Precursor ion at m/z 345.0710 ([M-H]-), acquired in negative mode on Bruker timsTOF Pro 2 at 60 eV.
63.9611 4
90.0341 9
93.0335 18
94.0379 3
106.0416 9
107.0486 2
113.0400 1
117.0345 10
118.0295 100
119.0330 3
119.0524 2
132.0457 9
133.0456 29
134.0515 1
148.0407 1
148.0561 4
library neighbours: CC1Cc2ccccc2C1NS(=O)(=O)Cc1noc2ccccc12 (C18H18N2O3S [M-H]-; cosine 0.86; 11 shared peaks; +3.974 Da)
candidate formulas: C17H15FN2O3S (-1.3 ppm), C8H20FN6O2PS2 (-8.1 ppm), C9H11F5N6O3 (-8.7 ppm); 114 CHNOPSFCl formulas within 10 ppm
formula: C17H15FN2O3S
fragments: 148.0561 C9H7FN-; 133.0456 C9H6F-; 132.0457 C8H6NO-; 118.0295 C7H4NO-; 117.0345 C8H5O-; 90.0341 C6H4N-; 63.9611 O2S-
smiles: O=S(=O)(Cc1noc2ccccc12)NC1CCc2ccc(F)cc21
